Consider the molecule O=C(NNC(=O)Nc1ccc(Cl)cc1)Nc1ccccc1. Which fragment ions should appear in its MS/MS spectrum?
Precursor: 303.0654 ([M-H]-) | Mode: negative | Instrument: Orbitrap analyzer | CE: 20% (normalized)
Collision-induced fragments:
<pre>
210.0067   5
184.0274   100
176.0457   14
150.0665   22
126.0109   13
</pre>
